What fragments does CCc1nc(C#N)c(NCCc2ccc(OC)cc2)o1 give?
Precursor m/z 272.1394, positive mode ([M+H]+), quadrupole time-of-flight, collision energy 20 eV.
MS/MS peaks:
Mz = 105.0704; height = 0.05 / Mz = 135.0810; height = 1.00 / Mz = 162.0918; height = 0.02 / Mz = 189.1025; height = 0.06 / Mz = 216.1137; height = 0.10 / Mz = 227.1180; height = 0.03 / Mz = 229.1332; height = 0.04 / Mz = 255.1133; height = 0.10 / Mz = 272.1403; height = 0.13
Ion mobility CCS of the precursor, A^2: 162.3
